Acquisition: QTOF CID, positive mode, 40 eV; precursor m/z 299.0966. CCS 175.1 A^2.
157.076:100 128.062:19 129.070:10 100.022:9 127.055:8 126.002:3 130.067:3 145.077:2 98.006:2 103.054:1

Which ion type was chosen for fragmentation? [M+H]+. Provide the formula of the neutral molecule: C15H14N4OS. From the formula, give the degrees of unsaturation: 11. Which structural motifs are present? amide, benzene ring, pyrazole, thiazole. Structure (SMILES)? c1cn[nH]c1-c1ccc(CNC(=O)c2cnc(C)s2)cc1.
